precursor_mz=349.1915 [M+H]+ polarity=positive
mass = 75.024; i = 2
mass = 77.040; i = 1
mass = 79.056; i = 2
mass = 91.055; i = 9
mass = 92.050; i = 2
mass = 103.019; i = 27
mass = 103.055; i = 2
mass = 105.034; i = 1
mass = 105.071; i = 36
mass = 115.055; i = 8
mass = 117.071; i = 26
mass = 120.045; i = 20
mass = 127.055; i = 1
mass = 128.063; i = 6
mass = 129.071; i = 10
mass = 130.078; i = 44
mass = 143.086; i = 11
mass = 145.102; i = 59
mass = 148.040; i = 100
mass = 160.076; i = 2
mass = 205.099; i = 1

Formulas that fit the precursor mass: C22H24N2O2 (+1.3 ppm), C11H26F2N4O6 (+6.3 ppm), C20H23F3N2 (+8.3 ppm), C18H20N8 (+9.0 ppm); 41 CHNOPSFCl formulas within 10 ppm
Formula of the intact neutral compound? C22H24N2O2
State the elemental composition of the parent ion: C22H25N2O2+
Can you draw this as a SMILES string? Cc1ccccc1C1CC(N(C(=O)c2ccc(C(N)=O)cc2)C2CC2)C1
MS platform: Bruker timsTOF Pro 2
Collision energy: 40 eV
CCS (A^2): 194.2
